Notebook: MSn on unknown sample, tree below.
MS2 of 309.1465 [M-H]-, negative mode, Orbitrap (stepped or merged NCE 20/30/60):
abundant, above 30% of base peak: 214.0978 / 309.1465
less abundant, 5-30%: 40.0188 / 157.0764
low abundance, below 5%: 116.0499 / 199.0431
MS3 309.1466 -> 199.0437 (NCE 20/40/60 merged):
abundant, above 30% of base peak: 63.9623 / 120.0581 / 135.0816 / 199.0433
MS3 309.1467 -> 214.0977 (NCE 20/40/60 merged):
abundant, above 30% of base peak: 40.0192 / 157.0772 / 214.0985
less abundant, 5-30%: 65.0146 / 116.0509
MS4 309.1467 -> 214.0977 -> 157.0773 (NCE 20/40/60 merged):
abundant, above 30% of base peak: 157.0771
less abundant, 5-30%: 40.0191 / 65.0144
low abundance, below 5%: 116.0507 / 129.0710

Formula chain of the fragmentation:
C16H17N6O- -(C4H5N3)-> C12H12N3O- -(C2H3NO)-> C10H9N2-
From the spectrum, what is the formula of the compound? C16H18N6O. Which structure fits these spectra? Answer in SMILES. Cc1ccc(-c2cc(C(=O)N(C)Cc3n[nH]c(C)n3)[nH]n2)cc1.
